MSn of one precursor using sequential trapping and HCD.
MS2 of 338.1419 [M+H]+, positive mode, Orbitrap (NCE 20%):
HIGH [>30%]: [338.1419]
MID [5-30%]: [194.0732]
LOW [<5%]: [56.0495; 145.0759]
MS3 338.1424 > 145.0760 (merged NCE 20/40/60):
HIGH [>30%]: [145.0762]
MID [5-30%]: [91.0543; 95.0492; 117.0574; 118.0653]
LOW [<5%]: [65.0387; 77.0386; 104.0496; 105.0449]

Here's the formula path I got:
C20H21ClN3+ -(C11H12ClN)-> C9H9N2+
FORMULA	C20H20ClN3
CLASS	Diphenylmethanes
SMILES	n1cc(-c2ccc(C3(c4ccc(Cl)cc4)CCNCC3)cc2)c[nH]1
